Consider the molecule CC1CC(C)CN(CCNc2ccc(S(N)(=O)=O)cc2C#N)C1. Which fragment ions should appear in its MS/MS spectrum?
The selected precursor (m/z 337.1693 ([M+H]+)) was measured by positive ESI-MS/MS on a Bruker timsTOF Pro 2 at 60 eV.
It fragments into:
161.0699 3
144.0686 100 C9H8N2+
143.0611 48 C9H7N2+
140.1439 41 C9H18N+
132.0685 4 C8H8N2+
118.0528 7 C7H6N2+
117.0573 44
116.0492 9 C8H6N+
114.1282 7 C7H16N+
103.0414 5 C7H5N+
98.0967 8 C6H12N+
97.1012 6 C7H13+
96.0805 4 C6H10N+
90.0460 4
89.0384 4
83.0853 5 C6H11+
77.0381 4 C6H5+
76.0311 3
72.0808 4 C4H10N+
69.0699 11 C5H9+
Ion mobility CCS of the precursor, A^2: 184.1
